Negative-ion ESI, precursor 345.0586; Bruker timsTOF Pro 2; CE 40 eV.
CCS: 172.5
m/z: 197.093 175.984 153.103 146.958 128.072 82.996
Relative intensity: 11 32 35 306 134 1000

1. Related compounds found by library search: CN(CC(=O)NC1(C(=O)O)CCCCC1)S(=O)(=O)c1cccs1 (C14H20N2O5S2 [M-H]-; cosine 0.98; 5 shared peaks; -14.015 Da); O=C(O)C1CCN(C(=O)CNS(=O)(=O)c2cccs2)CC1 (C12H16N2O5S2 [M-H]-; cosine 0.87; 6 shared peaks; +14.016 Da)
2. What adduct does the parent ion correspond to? [M-H]-
3. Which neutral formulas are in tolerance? C13H18N2O5S2 (+0.5 ppm), C11H19ClO10 (-2.3 ppm), C12H15ClN4O6 (-6.2 ppm), C11H17F3N2O3S2 (+7.5 ppm); 120 CHNOPSFCl formulas within 10 ppm
4. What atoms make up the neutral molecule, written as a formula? C13H18N2O5S2
5. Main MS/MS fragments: 146.958 C4H3O2S2-; 128.072 C6H10NO2-; 82.996 C4H3S-
6. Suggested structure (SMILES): CN(CC(=O)NC1(C(=O)O)CCCC1)S(=O)(=O)c1cccs1
